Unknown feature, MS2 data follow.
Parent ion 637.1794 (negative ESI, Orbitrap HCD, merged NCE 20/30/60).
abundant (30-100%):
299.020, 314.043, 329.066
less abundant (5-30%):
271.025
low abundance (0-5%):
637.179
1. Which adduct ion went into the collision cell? [M-H]-
2. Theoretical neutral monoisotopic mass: 638.1847
3. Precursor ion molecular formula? C29H33O16-
4. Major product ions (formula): 329.066 C17H13O7-, 314.043 C16H10O7-, 299.020 C15H7O7-
5. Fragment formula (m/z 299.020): C15H7O7-
6. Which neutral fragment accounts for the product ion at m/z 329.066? C12H20O9
7. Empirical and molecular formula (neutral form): C29H34O16
8. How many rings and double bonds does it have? 13
9. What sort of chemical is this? Phenylpropanoids and polyketides > Flavonoids
10. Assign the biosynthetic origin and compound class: Shikimates and Phenylpropanoids; Flavonoids; Flavonols
11. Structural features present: phenol; alcohol; methoxy; glycoside; benzene ring
12. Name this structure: Ombuoside
13. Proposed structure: COc1cc(O)c2c(=O)c(OC3OC(COC4OC(C)C(O)C(O)C4O)C(O)C(O)C3O)c(-c3ccc(OC)c(O)c3)oc2c1
14. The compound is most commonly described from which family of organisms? Cucurbitaceae
